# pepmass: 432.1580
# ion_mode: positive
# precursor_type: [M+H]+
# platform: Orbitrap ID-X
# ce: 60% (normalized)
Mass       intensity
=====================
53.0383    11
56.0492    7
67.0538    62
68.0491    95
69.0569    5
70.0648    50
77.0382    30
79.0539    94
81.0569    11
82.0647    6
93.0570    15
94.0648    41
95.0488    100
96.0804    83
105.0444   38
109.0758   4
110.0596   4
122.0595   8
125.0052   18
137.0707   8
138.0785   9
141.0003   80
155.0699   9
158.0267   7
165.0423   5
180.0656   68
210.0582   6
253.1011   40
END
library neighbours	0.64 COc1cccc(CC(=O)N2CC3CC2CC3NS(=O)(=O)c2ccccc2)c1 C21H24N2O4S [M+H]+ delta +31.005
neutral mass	431.1515
formula	C21H25N3O5S
smiles	O=S(=O)(NC1CC2CC1CN2C(=O)Nc1cc(OC)cc(OC)c1)c1ccccc1
